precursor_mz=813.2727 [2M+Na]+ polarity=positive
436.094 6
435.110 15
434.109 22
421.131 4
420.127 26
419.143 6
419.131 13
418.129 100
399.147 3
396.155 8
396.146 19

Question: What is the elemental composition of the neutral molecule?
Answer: C22H22ClN3O2
Question: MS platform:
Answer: Bruker timsTOF Pro 2
Question: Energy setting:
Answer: 20 eV
